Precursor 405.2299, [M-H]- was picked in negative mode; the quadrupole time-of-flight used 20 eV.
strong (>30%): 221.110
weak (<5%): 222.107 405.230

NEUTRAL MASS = 406.2380
FORMULA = C21H31FN4O3
SMILES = CC(C)(CNC(=O)N1CCC(NC(=O)c2ccc(F)cc2)CC1)N1CCOCC1
